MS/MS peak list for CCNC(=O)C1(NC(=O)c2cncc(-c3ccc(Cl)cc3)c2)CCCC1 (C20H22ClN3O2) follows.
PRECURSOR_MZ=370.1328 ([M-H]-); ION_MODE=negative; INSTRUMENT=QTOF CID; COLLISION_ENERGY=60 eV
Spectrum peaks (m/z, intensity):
82.0672:2 135.0570:4 138.0927:51 152.0587:33 181.0987:41 181.1051:7 188.0263:100 317.0739:6
